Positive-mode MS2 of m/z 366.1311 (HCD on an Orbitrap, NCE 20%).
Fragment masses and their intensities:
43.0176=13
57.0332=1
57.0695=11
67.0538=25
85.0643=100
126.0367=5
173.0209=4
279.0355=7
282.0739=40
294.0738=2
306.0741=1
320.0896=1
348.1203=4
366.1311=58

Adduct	[M+H]+
Neutral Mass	365.1239
Candidate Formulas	C19H18F3NO3 (-0.1 ppm), C16H23Cl2F2N3 (+0.3 ppm), C11H21Cl2N9O (-2.2 ppm), C14H16FN7O4 (-2.6 ppm), C14H27ClF3NS2 (+3.5 ppm); 48 CHNOPSFCl formulas within 5 ppm
Formula	C19H18F3NO3
Fragments	282.0739 C14H11F3NO2+, 85.0643 C5H9O+, 67.0538 C5H7+
Diagnostic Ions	57.0695 = butyl cation
Groups	amide; benzene ring; trifluoromethyl
Smiles	O=C(Nc1ccc(OCC2CCCO2)cc1)c1cccc(C(F)(F)F)c1
